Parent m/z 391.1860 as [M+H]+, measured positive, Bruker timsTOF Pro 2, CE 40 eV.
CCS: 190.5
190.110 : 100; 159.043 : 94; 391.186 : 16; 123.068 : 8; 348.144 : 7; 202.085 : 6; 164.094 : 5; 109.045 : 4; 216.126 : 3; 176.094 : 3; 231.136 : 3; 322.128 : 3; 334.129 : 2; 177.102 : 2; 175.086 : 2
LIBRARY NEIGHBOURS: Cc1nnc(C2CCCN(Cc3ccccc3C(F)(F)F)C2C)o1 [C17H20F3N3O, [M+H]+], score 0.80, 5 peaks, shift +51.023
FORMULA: C19H21F3N6
NAME: 1-{5-ethyl-[1,2,4]triazolo[1,5-a]pyrimidin-7-yl}-4-{[3-(trifluoromethyl)phenyl]methyl}piperazine
SMILES: CCc1cc(N2CCN(Cc3cccc(C(F)(F)F)c3)CC2)n2ncnc2n1
